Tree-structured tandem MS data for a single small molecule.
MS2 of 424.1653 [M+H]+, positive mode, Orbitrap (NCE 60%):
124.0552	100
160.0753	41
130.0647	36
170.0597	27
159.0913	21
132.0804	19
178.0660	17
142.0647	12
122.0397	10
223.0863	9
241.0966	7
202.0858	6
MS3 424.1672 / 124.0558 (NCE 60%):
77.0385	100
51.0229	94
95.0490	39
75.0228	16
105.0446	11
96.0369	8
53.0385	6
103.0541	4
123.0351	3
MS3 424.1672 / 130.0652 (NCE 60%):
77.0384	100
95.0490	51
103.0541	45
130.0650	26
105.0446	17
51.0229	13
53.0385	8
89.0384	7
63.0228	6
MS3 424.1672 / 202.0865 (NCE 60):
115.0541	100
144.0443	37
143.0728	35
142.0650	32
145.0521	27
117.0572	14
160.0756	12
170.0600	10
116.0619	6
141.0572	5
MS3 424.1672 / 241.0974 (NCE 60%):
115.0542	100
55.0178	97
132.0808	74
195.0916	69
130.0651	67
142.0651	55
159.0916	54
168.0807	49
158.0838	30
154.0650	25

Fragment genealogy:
C23H23FN3O4+, minus C16H16N2O4 gives C7H7FN+
C23H23FN3O4+, minus C14H15FN2O4 gives C9H8N+
C23H23FN3O4+, minus C11H11FN2O2 gives C12H12NO2+
C23H23FN3O4+, minus C9H10FNO2 gives C14H13N2O2+
Which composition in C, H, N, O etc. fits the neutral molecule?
C23H22FN3O4
Resolved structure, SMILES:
COC(=O)C(Cc1c[nH]c2ccccc12)NC(=O)C1CC(=O)N(c2ccccc2F)C1
Record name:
EiM08-09419
